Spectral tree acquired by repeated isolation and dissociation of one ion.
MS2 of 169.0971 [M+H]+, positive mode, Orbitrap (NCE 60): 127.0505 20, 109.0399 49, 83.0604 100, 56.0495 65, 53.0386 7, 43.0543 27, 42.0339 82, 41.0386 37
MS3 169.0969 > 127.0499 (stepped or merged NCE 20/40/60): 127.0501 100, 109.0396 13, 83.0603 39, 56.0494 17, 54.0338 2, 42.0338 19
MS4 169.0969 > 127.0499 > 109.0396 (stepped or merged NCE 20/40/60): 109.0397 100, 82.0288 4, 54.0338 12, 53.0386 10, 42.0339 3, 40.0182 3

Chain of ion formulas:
C8H13N2O2+ -(C3H6)-> C5H7N2O2+ -(H2O)-> C5H5N2O+
Formula: C8H12N2O2
Smiles: Cc1c(C(=O)O)cnn1C(C)C
